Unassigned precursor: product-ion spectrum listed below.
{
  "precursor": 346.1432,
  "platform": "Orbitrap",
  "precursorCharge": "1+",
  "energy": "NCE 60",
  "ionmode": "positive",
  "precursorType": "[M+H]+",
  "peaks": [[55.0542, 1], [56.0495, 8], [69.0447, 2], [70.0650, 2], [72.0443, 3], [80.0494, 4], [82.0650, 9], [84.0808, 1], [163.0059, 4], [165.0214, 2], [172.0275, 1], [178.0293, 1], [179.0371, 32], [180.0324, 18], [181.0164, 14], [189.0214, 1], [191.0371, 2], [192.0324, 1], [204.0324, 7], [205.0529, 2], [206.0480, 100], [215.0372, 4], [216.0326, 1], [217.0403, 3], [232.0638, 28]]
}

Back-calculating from [M+H]+, 346.1432 - 1.0073 yields a neutral mass of 345.1359 Da.
Mass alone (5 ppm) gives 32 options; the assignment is C17H20ClN5O, error +0.8 ppm, RDBE 10.
Peak-by-peak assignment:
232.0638 C12H11ClN3+, loss of C5H10N2O
215.0372 C12H8ClN2+, loss of C5H13N3O
206.0480 C10H9ClN3+, loss of C7H12N2O
204.0324 C10H7ClN3+, loss of C7H14N2O
180.0324 C8H7ClN3+, loss of C9H14N2O
163.0059 C8H4ClN2+, loss of C9H17N3O
82.0650 C5H8N+, loss of C12H13ClN4O
80.0494 C5H6N+, loss of C12H15ClN4O
56.0495 C3H6N+, loss of C14H15ClN4O
Bond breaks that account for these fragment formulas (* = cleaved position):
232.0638 *CCN(CC*)c1ccc2cc(Cl)cnc2n1
180.0324 *N(*)c1ccc2cc(Cl)cnc2n1
163.0059 *c1ccc2cc(Cl)cnc2n1
56.0495 *NC1CC1
Taken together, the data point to 2-[4-(6-chloro-1,8-naphthyridin-2-yl)piperazin-1-yl]-N-cyclopropylacetamide (C17H20ClN5O; O=C(CN1CCN(c2ccc3cc(Cl)cnc3n2)CC1)NC1CC1).
